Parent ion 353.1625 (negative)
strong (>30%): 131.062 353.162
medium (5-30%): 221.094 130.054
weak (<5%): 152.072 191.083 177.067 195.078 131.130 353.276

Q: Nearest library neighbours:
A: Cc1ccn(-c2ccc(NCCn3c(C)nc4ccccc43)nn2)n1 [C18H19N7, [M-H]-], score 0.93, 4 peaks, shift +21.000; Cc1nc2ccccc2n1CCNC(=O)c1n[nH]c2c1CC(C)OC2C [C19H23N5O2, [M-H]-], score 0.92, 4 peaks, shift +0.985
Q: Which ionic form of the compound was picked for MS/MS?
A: [M-H]-
Q: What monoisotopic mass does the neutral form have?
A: 354.1692
Q: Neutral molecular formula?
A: C19H22N4O3
Q: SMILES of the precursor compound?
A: COC(=O)c1c(C)[nH]c(C(=O)NCCn2c(C)nc3ccccc32)c1C
Q: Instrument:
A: Bruker timsTOF Pro 2
Q: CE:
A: stepped 20/40/60 eV
Q: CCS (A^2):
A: 194.4
